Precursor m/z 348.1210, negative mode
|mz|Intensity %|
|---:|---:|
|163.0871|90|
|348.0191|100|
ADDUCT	[M-H]-
FORMULA	C17H15N7O2
SMILES	Cn1cccc1-c1noc(CNC(=O)c2cnn(-c3ccccc3)n2)n1
INSTRUMENT	Orbitrap ID-X
COLLISION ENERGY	20% (normalized)
